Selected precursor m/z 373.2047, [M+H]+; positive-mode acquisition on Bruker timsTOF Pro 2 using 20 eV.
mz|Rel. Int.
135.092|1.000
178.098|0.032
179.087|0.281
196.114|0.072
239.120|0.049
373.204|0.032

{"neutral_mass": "372.1962", "formula": "C20H25FN4O2", "fragments": "239.120 C12H16FN2O2+, 196.114 C11H15FNO+, 179.087 C11H12FO+", "smiles": "Cn1ncc2c1CCCC2NC(=O)NC(c1ccc(F)cc1)C1CCCO1", "name": "1-[(4-fluorophenyl)(oxolan-2-yl)methyl]-3-(1-methyl-4,5,6,7-tetrahydro-1H-indazol-4-yl)urea"}
